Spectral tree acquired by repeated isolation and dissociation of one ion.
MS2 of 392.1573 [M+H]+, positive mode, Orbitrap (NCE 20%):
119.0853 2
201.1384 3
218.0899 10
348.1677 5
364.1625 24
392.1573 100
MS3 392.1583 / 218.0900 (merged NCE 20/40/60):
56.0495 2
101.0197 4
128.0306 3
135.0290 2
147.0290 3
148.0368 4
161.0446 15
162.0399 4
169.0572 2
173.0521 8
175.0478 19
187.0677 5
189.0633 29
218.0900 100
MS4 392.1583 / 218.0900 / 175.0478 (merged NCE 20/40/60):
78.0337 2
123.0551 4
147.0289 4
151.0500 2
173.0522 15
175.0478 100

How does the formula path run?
C20H21F3N3O2+, minus C11H10O2 gives C9H11F3N3+, minus C2H5N gives C7H6F3N2+
formula: C20H20F3N3O2
smiles: CCC(C(=O)N1CCN(c2ccnc(C(F)(F)F)c2)C(=O)C1)c1ccccc1
